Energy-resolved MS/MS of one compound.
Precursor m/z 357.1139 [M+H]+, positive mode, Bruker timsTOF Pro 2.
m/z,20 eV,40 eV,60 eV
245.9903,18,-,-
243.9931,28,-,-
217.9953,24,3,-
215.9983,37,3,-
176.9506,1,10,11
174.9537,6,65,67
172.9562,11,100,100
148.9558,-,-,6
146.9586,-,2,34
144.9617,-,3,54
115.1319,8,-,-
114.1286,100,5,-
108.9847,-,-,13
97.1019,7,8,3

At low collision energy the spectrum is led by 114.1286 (C7H16N+); at high energy, 172.9562 (C7H3Cl2O+) takes over.
Formula: C17H22Cl2N2O2
Smiles: c1ccc(C(=O)NC(C)C(=O)NC2CCCCCC2)c(Cl)c1Cl
